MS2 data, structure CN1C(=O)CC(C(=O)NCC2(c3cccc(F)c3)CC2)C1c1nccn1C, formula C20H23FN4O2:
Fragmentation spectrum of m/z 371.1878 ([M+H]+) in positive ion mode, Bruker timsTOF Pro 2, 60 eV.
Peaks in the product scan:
> 30 %: m/z 121.076,109.045,83.061,98.061,149.074
5–30 %: m/z 119.061,121.045,134.053,124.039,147.058,124.087,70.066
